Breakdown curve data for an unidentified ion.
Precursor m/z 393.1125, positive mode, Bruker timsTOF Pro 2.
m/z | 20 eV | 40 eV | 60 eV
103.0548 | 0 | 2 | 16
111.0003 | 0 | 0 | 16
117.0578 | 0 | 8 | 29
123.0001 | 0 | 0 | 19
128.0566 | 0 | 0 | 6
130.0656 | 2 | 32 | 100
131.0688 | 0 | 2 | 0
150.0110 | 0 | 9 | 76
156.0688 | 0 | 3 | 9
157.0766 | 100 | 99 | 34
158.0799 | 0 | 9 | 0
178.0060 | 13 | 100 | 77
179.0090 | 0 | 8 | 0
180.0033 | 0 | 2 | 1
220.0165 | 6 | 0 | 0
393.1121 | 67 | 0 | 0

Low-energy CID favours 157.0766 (C10H9N2+), whereas high-energy CID favours 130.0656 (C9H8N+).
- Which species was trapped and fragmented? [M+H]+
- Which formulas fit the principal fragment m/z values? 178.0060 C9H5ClNO+, 157.0766 C10H9N2+, 150.0110 C8H5ClN+, 130.0656 C9H8N+, 117.0578 C8H7N+, 111.0003 C6H4Cl+
- Suggest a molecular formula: C21H17ClN4O2
- Annotated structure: Cc1onc(-c2ccccc2Cl)c1C(=O)NCc1ccccc1-n1cccn1
